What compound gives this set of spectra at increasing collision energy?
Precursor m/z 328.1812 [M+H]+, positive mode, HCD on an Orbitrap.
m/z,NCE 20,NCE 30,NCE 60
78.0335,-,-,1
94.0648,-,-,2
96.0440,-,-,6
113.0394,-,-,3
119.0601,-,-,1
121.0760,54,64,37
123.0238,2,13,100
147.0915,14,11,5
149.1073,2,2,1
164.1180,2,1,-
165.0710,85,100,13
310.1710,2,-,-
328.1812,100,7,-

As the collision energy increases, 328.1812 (C19H23FN3O+) gives way to 123.0238 (C7H4FO+) as the dominant ion.
FRAGMENTS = 165.0710 C10H10FO+; 147.0915 C9H11N2+; 123.0238 C7H4FO+; 121.0760 C7H9N2+
FORMULA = C19H22FN3O
CLASS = Organooxygen compounds / Carbonyl compounds
NAME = Azaperone
SMILES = O=C(CCCN1CCN(c2ccccn2)CC1)c1ccc(F)cc1
